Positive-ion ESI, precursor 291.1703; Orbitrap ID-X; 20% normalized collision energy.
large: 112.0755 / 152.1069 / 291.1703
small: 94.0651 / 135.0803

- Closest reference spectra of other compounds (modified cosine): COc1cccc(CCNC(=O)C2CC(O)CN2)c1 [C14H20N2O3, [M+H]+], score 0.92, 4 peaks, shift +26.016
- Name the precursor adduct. [M+H]+
- Possible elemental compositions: C16H22N2O3 (-0.1 ppm), C9H22N8OS (-2.4 ppm), C11H23ClN6O (+2.9 ppm), C13H23FN2O4 (-4.0 ppm), C11H22F4N2O2 (+4.4 ppm); 7 CHNOPSFCl formulas within 5 ppm
- Based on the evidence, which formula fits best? C16H22N2O3
- Which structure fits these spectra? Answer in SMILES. c1(CCNC(=O)C2CC3OCCC3N2)cccc(OC)c1
- Name: rac-(3aR,5R,6aR)-N-[2-(3-methoxyphenyl)ethyl]-hexahydro-2H-furo[3,2-b]pyrrole-5-carboxamide
